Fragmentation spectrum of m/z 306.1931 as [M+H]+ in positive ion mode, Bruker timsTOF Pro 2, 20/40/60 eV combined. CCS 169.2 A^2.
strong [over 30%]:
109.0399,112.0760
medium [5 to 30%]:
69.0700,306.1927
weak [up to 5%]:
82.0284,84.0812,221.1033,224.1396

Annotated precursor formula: C15H24N5O2+
Peak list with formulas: 112.0760 C6H10NO+, 109.0399 C5H5N2O+, 69.0700 C5H9+
Which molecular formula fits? C15H23N5O2
Functional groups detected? amide, urea, piperidine, piperazine, pyrazole
Chemical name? 1-(1-methyl-1H-pyrazole-4-carbonyl)-4-(piperidine-1-carbonyl)piperazine
Output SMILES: Cn1cc(C(=O)N2CCN(C(=O)N3CCCCC3)CC2)cn1
